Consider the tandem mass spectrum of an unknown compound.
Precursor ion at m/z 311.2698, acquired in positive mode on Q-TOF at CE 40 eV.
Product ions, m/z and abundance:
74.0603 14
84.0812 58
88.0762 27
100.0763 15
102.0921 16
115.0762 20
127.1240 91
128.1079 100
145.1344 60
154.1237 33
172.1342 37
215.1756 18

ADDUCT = [M+H]+
FORMULA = C18H34N2O2
SMILES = C1CCCC(OCCN2CCCN(C(=O)C(C)C)CC2)CC1
